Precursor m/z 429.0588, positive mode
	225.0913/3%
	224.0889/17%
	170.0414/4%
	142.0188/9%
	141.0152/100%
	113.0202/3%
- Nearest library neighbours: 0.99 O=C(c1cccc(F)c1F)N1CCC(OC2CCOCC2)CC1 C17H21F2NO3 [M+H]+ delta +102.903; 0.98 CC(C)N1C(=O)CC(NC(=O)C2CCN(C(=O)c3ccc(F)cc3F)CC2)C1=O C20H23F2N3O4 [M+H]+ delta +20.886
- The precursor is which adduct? [M+H]+
- What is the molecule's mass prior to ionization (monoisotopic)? 428.0506
- Top-ranked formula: C19H16Cl2F2N2O3
- Assign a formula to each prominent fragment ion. 224.0889 C12H12F2NO+; 170.0414 C8H6F2NO+; 141.0152 C7H3F2O+; 113.0202 C6H3F2+
- Structure, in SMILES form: N1(C(=O)c2ccc(F)cc2F)CCC(C(=O)Nc2cc(Cl)c(O)c(Cl)c2)CC1
- Name: N-(3,5-dichloro-4-hydroxyphenyl)-1-(2,4-difluorobenzoyl)piperidine-4-carboxamide
- MS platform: Bruker timsTOF Pro 2
- Which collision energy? 40 eV
- Collision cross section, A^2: 198.2
